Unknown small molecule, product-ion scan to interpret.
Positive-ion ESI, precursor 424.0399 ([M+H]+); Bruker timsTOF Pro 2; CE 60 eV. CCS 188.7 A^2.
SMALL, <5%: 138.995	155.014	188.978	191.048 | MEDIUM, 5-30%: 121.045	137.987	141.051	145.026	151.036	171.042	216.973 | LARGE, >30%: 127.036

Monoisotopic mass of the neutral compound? 423.0319
So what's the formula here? C17H14ClF4NO3S
What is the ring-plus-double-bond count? 9
What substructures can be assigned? amide; benzene ring; trifluoromethyl; aryl fluoride; aryl chloride
Report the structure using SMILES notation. CC(NC(=O)c1cc(S(C)(=O)=O)ccc1Cl)(c1ccc(F)cc1)C(F)(F)F
Compound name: 2-chloro-5-methanesulfonyl-N-[1,1,1-trifluoro-2-(4-fluorophenyl)propan-2-yl]benzamide
